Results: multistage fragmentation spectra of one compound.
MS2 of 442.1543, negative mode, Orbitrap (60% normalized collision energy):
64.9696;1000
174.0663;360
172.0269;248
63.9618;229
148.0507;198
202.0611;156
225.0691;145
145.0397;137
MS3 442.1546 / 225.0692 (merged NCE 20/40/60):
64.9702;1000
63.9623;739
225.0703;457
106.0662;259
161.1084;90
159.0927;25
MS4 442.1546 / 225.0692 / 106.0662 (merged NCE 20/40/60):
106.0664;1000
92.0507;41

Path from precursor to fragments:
C21H24N5O4S-, minus C11H11N3O2 gives C10H13N2O2S-, minus C3H5NO2S gives C7H8N-
In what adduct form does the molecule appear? [M-H]-. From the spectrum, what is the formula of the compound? C21H25N5O4S. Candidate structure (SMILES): Cc1oc(-c2[nH]ncc2C(=O)N(C)C)cc1S(=O)(=O)N1CCN(c2ccccc2)CC1. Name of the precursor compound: N,N-DIMETHYL-5-{5-METHYL-4-[(4-PHENYLPIPERAZIN-1-YL)SULFONYL]FURAN-2-YL}-1H-PYRAZOLE-4-CARBOXAMIDE.
